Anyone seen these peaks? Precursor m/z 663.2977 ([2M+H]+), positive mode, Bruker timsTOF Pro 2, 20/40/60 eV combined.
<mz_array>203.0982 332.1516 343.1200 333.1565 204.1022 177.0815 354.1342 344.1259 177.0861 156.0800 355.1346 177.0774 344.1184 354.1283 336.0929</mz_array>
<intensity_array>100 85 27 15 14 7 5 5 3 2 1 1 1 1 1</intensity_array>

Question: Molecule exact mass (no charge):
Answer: 331.1445
Question: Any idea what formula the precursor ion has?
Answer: C32H37F2N10O4+
Question: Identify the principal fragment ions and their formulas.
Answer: 332.1516 C16H19FN5O2+, 203.0982 C12H12FN2+, 177.0815 C10H10FN2+
Question: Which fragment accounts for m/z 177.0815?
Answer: C10H10FN2+
Question: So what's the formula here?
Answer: C16H18FN5O2
Question: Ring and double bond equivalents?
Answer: 10
Question: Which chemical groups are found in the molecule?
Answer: amide, urea, benzene ring, pyrazole, aryl fluoride
Question: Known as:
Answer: N-{1-[1-(4-fluorophenyl)-5-methyl-1H-pyrazol-4-yl]ethyl}-2-oxoimidazolidine-4-carboxamide
Question: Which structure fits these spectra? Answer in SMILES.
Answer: Cc1c(C(C)NC(=O)C2CNC(=O)N2)cnn1-c1ccc(F)cc1
